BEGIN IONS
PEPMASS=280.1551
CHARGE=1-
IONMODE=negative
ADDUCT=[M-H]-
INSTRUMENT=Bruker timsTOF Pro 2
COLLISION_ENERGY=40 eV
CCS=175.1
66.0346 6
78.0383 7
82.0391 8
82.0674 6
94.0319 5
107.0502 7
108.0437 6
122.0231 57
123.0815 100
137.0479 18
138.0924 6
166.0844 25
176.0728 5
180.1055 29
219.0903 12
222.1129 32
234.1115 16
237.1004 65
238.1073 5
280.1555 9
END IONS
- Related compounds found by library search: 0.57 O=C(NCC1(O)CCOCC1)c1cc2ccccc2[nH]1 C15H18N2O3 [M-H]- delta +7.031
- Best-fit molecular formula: C15H23NO4
- Known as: N-[(4-hydroxyoxan-4-yl)methyl]-2-methyl-5-(propan-2-yl)furan-3-carboxamide
- SMILES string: Cc1oc(C(C)C)cc1C(=O)NCC1(O)CCOCC1
